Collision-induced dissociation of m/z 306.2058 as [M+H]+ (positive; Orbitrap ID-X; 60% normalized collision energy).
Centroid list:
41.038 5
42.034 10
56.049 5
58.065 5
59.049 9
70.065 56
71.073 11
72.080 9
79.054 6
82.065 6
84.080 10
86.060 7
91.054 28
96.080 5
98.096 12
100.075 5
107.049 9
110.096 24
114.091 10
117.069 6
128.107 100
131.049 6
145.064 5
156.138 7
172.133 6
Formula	C18H27NO3
Smiles	C=CCc1ccccc1OCC(O)CN1CC(C)OC(C)C1
